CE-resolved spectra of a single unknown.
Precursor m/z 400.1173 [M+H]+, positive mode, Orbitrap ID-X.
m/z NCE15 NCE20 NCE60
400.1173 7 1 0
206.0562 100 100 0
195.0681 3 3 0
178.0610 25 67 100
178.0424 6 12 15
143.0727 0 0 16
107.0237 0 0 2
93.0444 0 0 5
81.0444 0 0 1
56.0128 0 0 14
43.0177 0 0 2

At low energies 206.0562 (C9H8N3O3+) dominates the spectrum; 178.0610 (C8H8N3O2+) does so at high energies.
{"fragments": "206.0562 C9H8N3O3+, 178.0610 C8H8N3O2+, 178.0424 C10H9ClN+, 143.0727 C10H9N+, 56.0128 C2H2NO+", "formula": "C19H18ClN5O3", "class": "Indoles", "name": "N-[2-(5-CHLORO-1H-INDOL-3-YL)ETHYL]-2-{3,4-DIMETHYL-7-OXO-6H,7H-[1,2]OXAZOLO[3,4-D]PYRIDAZIN-6-YL}ACETAMIDE", "smiles": "Cc1nn(CC(=O)NCCc2c[nH]c3ccc(Cl)cc23)c(=O)c2noc(C)c12"}
